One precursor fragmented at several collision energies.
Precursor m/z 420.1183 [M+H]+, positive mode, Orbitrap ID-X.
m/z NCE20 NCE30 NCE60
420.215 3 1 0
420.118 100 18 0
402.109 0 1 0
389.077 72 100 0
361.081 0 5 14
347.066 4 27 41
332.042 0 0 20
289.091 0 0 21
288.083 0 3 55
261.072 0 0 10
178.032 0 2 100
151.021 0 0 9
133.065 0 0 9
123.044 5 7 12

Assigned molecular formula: C20H19F2N3O3S
Which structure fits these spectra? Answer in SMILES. c1cc(-c2cnc(SCC(=O)NC)n2-c2ccc(OC(F)F)cc2)ccc1OC
